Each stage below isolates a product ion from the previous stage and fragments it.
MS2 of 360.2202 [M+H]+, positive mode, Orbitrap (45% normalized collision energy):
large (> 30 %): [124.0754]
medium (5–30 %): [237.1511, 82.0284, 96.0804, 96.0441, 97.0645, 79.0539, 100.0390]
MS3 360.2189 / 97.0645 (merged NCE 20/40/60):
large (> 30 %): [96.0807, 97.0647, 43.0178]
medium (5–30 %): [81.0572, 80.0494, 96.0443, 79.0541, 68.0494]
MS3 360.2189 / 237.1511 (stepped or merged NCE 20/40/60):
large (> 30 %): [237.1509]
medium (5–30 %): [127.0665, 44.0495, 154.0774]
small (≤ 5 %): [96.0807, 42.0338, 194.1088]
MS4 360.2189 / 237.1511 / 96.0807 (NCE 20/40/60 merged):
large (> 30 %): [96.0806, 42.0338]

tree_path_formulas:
C19H27FN5O+, minus C7H9NO gives C12H18FN4+, minus C6H8FN3 gives C6H10N+
Q: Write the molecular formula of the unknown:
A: C19H26FN5O
Q: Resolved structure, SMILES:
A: CCc1ncnc(N2CC3CN(Cc4ncoc4C(C)C)CC3C2)c1F
